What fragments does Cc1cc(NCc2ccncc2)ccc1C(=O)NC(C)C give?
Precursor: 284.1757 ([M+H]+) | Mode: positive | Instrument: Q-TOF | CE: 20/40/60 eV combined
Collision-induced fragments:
mz 80.049 intens 9
mz 92.050 intens 14
mz 93.058 intens 35
mz 107.073 intens 15
mz 134.060 intens 8
mz 199.123 intens 10
mz 225.103 intens 100
mz 284.176 intens 15
CCS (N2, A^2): 180.6
